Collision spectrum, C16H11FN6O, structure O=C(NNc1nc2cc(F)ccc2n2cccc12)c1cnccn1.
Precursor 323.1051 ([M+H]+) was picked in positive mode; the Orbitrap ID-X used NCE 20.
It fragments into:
173.0511 6
200.0618 17 C11H7FN3+
201.0701 4
243.0675 3 C12H8FN4O+
305.0949 22 C16H10FN6+
323.1054 100 C16H12FN6O+
